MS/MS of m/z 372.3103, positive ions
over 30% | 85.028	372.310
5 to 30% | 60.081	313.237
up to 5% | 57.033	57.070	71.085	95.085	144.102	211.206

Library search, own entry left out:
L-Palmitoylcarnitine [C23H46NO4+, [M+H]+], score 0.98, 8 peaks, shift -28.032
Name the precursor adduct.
[M]+
Candidate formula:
C21H42NO4+
Natural-product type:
Fatty acids; Fatty esters
Predicted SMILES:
CCCCCCCCCCCCCC(=O)OC(CC(=O)O)C[N+](C)(C)C
Compound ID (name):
Tetradecanoylcarnitine
Producer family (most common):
Hominidae
Instrument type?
Orbitrap ID-X
Which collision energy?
stepped or merged NCE 20/30/45/60
